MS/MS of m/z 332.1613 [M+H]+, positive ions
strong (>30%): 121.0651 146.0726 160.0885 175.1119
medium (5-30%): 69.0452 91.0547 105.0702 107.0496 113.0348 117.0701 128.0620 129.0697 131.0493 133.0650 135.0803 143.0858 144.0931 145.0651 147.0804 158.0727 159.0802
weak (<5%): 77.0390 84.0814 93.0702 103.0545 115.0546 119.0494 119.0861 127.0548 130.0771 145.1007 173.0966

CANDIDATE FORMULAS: C14H28ClF2NOS (-2.4 ppm), C17H21N3O4 (+2.5 ppm), C16H26ClNO4 (-3.1 ppm), C15H20F3N3O2 (+9.9 ppm); 44 CHNOPSFCl formulas within 10 ppm
FORMULA: C17H21N3O4
PRECURSOR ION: C17H22N3O4+
FRAGMENTS: 175.1119 C12H15O+, 147.0804 C10H11O+, 145.0651 C10H9O+, 133.0650 C9H9O+, 121.0651 C8H9O+, 113.0348 C4H5N2O2+, 105.0702 C8H9+, 91.0547 C7H7+
DIAGNOSTIC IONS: 91.0547 = benzyl/tropylium
SMILES: COc1cccc(C2CC(C)CN2C(=O)Cn2nc(C)oc2=O)c1
INSTRUMENT: Bruker timsTOF Pro 2
COLLISION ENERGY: 40 eV
CCS: 177.3
